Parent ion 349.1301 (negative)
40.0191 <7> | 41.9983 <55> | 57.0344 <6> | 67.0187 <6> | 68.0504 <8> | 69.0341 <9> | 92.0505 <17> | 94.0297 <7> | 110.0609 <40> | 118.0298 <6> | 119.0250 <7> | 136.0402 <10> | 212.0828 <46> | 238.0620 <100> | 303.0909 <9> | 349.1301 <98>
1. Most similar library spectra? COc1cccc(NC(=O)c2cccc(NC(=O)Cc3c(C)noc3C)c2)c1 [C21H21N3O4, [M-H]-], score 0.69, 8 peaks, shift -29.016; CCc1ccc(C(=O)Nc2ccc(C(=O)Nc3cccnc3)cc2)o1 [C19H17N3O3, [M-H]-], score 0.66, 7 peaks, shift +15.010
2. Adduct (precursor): [M-H]-
3. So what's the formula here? C19H18N4O3
4. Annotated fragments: 238.0620 C13H8N3O2-; 212.0828 C12H10N3O-; 136.0402 C7H6NO2-; 119.0250 C6H3N2O-; 110.0609 C6H8NO-; 92.0505 C6H6N-; 68.0504 C4H6N-; 41.9983 CNO-
5. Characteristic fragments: 41.9983 = cyanate
6. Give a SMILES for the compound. n1ccccc1NC(=O)c1cccc(NC(=O)Cc2c(C)noc2C)c1
7. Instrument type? Orbitrap ID-X, MSn scans merged into one pseudo-MS2
8. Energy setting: stepped or merged NCE 20/30/40/60
